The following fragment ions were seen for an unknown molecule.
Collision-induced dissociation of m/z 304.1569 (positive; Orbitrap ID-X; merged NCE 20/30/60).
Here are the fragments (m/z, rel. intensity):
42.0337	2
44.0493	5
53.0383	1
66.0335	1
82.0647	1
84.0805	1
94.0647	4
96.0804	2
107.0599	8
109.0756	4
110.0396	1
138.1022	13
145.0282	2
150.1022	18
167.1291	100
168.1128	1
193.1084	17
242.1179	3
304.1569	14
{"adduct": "[M+H]+", "formula": "C15H18FN5O", "groups": "aniline nitrogen, urea, benzene ring, pyrimidine, aryl fluoride", "smiles": "c1(N(C)C)cc(C)nc(CNC(=O)Nc2ccccc2F)n1"}
